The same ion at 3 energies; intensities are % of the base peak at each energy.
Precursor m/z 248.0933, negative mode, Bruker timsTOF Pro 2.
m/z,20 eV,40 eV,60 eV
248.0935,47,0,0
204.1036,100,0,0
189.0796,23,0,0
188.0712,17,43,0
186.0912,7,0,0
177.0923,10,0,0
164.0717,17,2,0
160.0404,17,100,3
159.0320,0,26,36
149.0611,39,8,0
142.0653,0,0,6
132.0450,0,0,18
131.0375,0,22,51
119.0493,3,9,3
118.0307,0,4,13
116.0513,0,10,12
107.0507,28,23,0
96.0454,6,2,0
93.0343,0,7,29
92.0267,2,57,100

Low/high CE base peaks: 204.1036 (C12H14NO2-) / 92.0267 (C6H4O-).
{"adduct": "[M-H]-", "fragments": "204.1036 C12H14NO2-, 189.0796 C11H11NO2-, 188.0712 C11H10NO2-, 164.0717 C9H10NO2-, 160.0404 C9H6NO2-, 159.0320 C9H5NO2-, 149.0611 C9H9O2-, 132.0450 C8H6NO-", "formula": "C13H15NO4", "name": "2-[N-cyclopropyl-1-(3-methoxyphenyl)formamido]acetic acid", "smiles": "COc1cccc(C(=O)N(CC(=O)O)C2CC2)c1"}
